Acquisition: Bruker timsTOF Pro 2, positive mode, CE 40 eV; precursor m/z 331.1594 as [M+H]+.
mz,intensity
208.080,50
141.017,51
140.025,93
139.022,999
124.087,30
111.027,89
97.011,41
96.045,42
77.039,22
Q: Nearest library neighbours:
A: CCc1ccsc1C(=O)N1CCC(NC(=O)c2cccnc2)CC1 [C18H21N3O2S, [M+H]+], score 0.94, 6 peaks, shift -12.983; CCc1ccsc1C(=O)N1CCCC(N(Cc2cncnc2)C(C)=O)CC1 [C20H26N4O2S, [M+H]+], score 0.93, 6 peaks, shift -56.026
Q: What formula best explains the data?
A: C17H22N4OS
Q: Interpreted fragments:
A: 208.080 C11H14NOS+; 139.022 C7H7OS+; 124.087 C6H10N3+; 111.027 C6H7S+; 97.011 C5H5S+; 96.045 C5H6NO+
Q: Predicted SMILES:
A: CCc1ccsc1C(=O)N1CCC(N(C)Cc2ncccn2)C1
